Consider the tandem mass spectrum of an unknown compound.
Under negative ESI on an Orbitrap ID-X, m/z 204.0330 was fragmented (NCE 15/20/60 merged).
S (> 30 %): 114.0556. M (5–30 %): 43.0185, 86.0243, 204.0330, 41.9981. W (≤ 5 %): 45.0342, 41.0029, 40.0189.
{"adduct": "[M-H]-", "formula": "C7H11NO4S", "class": "Organic acids and derivatives > Carboxylic acids and derivatives > Amino acids, peptides, and analogues", "smiles": "CCOC(=O)N1CSCC1C(=O)O"}
